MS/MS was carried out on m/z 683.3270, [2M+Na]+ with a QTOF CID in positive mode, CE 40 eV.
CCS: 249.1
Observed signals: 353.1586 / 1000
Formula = C17H22N4O3
